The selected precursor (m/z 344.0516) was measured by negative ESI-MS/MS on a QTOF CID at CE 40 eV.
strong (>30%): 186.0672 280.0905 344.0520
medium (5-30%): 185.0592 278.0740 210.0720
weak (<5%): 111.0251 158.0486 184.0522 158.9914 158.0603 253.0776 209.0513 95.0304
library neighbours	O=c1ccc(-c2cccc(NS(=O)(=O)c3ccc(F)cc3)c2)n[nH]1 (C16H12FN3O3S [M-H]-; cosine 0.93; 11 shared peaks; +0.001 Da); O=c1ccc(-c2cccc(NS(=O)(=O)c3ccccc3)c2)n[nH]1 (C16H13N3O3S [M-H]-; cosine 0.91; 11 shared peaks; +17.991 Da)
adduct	[M-H]-
candidate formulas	C16H12FN3O3S (+1.6 ppm), C12H16F4NO2PS (+3.8 ppm), C9H16ClF4NO6 (-3.9 ppm), C24H11NS (-6.8 ppm), C20H12NO3P (+9.8 ppm); 107 CHNOPSFCl formulas within 10 ppm
formula	C16H12FN3O3S
fragments	186.0672 C10H8N3O-, 184.0522 C10H6N3O-
smiles	c1cc(F)cc(S(=O)(=O)Nc2cccc(-c3ccc(=O)[nH]n3)c2)c1
name	3-fluoro-N-[3-(6-oxo-1,6-dihydropyridazin-3-yl)phenyl]benzene-1-sulfonamide
